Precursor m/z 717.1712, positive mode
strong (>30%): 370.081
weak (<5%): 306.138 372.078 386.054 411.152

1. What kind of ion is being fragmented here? [2M+Na]+
2. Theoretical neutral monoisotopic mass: 347.0915
3. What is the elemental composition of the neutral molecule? C14H16F3N3O2S
4. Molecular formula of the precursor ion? C28H32F6N6NaO4S2+
5. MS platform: Bruker timsTOF Pro 2
6. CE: 20 eV
7. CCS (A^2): 242.5
